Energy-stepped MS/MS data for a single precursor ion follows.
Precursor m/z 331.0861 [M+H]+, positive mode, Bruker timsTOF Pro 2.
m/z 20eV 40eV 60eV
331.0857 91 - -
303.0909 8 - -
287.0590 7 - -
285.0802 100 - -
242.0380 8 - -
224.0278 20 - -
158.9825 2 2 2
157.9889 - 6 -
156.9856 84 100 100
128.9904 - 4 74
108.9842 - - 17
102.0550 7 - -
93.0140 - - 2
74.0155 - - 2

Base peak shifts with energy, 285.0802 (C13H15ClFN2O2+) first, then 156.9856 (C7H3ClFO+) at the top of the ramp.
Major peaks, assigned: 285.0802 C13H15ClFN2O2+; 224.0278 C11H8ClFNO+; 156.9856 C7H3ClFO+; 128.9904 C6H3ClF+; 108.9842 C6H2Cl+
Suggest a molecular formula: C14H16ClFN2O4
Structure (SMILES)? CN(CC(=O)O)C1CN(C(=O)c2ccc(Cl)cc2F)CC1O
Substance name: 2-{[(4R)-1-(4-chloro-2-fluorobenzoyl)-4-hydroxypyrrolidin-3-yl](methyl)amino}acetic acid
